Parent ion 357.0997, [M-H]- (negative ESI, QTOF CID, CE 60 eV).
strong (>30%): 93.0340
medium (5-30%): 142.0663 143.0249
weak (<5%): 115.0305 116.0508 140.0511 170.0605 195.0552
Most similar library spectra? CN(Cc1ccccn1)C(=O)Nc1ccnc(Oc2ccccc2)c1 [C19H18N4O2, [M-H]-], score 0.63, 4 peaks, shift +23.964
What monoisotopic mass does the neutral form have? 358.1066
Formula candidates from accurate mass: C20H14N4O3 (+1.1 ppm), C12H24ClFN4OS2 (+1.6 ppm), C12H18F4N4O2S (-4.7 ppm), C18H24Cl2O3 (-9.1 ppm); 106 CHNOPSFCl formulas within 10 ppm
Formula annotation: C20H14N4O3
Major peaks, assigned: 143.0249 C8H3N2O-; 142.0663 C10H8N-; 93.0340 C6H5O-
Calc. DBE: 16
So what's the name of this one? N-[3-(1,3,4-oxadiazol-2-yl)phenyl]-6-phenoxypyridine-3-carboxamide
Compound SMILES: O=C(Nc1cccc(-c2nnco2)c1)c1ccc(Oc2ccccc2)nc1
